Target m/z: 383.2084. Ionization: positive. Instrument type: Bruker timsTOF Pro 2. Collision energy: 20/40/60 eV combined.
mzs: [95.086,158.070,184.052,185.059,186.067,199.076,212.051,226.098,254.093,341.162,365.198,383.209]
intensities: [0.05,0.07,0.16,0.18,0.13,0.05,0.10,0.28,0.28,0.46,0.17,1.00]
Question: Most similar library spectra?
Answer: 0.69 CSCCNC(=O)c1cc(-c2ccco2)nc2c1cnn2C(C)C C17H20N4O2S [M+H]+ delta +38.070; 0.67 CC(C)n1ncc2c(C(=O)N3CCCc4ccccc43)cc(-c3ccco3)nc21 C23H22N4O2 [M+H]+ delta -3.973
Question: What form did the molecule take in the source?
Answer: [M+H]+
Question: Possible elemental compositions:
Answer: C21H26N4O3 (+1.7 ppm), C20H30O7 (+5.2 ppm), C18H36Cl2N2S (+9.2 ppm); 61 CHNOPSFCl formulas within 10 ppm
Question: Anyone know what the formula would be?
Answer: C21H26N4O3
Question: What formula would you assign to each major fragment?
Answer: 341.162 C18H21N4O3+; 254.093 C14H12N3O2+; 226.098 C13H12N3O+
Question: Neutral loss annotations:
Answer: C3H6 (propene) to 341.162
Question: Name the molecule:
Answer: {2-ethyl-1-[6-(furan-2-yl)-1-(propan-2-yl)-1H-pyrazolo[3,4-b]pyridine-4-carbonyl]pyrrolidin-2-yl}methanol
Question: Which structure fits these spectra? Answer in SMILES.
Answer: CCC1(CO)CCCN1C(=O)c1cc(-c2ccco2)nc2c1cnn2C(C)C
